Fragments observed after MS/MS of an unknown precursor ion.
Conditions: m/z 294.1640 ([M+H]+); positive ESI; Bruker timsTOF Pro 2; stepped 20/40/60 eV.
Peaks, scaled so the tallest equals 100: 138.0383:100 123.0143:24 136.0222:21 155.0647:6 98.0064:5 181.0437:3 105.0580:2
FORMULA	C15H23N3OS
SMILES	CCCC1(CNC(=O)NC(c2nccs2)C2CC2)CC1
